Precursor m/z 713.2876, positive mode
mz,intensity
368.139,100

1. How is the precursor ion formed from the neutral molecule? [2M+Na]+
2. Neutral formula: C18H20FN3O3
3. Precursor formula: C36H40F2N6NaO6+
4. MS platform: Bruker timsTOF Pro 2
5. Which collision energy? 40 eV
6. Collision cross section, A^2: 260.7
